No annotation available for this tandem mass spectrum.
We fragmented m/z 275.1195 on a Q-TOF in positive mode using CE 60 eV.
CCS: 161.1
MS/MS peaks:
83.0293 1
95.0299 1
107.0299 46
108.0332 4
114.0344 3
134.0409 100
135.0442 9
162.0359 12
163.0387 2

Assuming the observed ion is [M+H]+, M is 275.1195 - 1.0073 = 274.1122 Da.
Candidates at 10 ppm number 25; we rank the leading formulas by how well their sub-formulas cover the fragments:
C15H15FN2O2 +1.7 ppm, 99%
C8H15FN8S -0.8 ppm, 97%
C12H16F2N2O3 -2.5 ppm, 97%
Top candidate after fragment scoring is C15H15FN2O2 at +1.7 ppm with RDBE 9.
Annotated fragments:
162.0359 C9H5FNO+, loss of C6H11NO
134.0409 C8H5FN+, loss of C7H11NO2
Pieces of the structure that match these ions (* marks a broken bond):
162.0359 *c1nc(-c2ccccc2F)oc1*
So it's Cc1oc(-c2ccccc2F)nc1C(=O)N1CCCC1, which fits C15H15FN2O2.
